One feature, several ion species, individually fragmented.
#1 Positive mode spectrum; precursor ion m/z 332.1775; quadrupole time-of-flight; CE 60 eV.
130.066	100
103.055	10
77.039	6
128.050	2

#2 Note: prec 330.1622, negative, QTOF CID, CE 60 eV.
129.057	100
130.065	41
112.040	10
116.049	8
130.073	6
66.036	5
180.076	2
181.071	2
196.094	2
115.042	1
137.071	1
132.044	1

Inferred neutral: 331.1702 from 332.1775 as [M+H]+; 331.1695 from 330.1622 as [M-H]-
FORMULA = C18H22FN3O2
FRAGMENTS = from the [M-H]- precursor, 130.065 C9H8N-; 129.057 C9H7N-; 116.049 C8H6N-; 112.040 C5H6NO2-
SMILES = O=C(C1CC(F)CN1Cc1cccc2[nH]ccc12)N1CCOCC1
